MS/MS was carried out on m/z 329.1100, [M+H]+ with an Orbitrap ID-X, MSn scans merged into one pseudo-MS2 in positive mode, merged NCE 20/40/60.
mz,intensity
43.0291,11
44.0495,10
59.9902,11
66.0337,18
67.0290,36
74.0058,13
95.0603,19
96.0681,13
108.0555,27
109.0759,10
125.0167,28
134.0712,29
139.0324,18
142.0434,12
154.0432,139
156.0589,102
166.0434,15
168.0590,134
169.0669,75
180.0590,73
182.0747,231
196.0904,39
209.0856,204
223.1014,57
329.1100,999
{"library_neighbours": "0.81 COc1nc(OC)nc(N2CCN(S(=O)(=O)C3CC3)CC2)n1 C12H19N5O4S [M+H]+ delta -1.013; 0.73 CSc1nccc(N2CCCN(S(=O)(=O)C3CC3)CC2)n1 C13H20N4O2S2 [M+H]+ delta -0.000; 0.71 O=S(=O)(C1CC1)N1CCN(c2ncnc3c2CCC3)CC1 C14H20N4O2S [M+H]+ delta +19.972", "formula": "C13H20N4O2S2", "smiles": "c1c(C)nc(SC)nc1N1CCN(S(=O)(=O)C2CC2)CC1", "name": "4-[4-(cyclopropanesulfonyl)piperazin-1-yl]-6-methyl-2-(methylsulfanyl)pyrimidine"}
